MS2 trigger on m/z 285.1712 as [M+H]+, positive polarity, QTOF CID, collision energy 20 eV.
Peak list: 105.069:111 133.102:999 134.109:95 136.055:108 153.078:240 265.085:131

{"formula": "C16H20N4O", "fragments": "153.078 C6H9N4O+, 133.102 C10H13+, 105.069 C8H9+", "rdbe": "9", "name": "2-{[1-(2,6-dimethylphenyl)ethyl]amino}-N-(pyridazin-3-yl)acetamide", "smiles": "Cc1cccc(C)c1C(C)NCC(=O)Nc1cccnn1"}
